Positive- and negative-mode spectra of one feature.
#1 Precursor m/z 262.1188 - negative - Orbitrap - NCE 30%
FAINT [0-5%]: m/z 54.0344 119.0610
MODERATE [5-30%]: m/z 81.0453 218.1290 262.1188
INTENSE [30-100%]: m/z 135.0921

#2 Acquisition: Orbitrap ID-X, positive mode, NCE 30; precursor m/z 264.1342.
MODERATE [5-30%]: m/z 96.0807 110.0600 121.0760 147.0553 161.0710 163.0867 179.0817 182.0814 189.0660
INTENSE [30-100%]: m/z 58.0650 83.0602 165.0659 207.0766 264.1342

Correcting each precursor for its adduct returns 263.1261 from 262.1188 as [M-H]-, 263.1269 from 264.1342 as [M+H]+.
1. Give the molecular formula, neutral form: C13H17N3O3
2. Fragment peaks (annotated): from the [M+H]+ precursor, 207.0766 C10H11N2O3+; 189.0660 C10H9N2O2+; 165.0659 C8H9N2O2+; 83.0602 C4H7N2+; 58.0650 C3H8N+
3. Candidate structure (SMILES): Cn1nccc1C1C(C(=O)O)CCC(=O)N1C1CC1
